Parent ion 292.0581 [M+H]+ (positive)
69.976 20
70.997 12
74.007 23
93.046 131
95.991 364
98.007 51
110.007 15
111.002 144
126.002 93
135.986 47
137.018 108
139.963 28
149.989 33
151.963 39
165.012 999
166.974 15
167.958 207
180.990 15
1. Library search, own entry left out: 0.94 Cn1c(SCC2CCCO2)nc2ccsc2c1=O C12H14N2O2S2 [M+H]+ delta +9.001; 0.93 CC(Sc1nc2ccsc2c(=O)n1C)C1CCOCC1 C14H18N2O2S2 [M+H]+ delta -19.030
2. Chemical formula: C13H13N3OS2
3. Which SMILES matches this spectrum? Cn1c(SC2CCC(C#N)C2)nc2ccsc2c1=O
4. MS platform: Bruker timsTOF Pro 2
5. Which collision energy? 60 eV
6. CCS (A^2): 159.7
